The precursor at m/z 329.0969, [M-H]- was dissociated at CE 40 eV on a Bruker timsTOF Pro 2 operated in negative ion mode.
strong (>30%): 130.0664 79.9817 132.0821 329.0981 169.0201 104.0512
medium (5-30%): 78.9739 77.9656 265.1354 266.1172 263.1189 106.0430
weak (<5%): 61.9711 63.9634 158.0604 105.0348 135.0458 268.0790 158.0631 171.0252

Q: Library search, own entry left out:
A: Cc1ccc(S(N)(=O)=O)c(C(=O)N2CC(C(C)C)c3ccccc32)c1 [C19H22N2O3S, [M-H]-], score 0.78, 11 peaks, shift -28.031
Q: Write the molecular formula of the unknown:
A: C17H18N2O3S
Q: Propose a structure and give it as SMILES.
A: Cc1ccc(S(N)(=O)=O)c(C(=O)N2CCc3c(C)cccc32)c1
Q: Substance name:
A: 4-methyl-2-(4-methyl-2,3-dihydro-1H-indole-1-carbonyl)benzene-1-sulfonamide
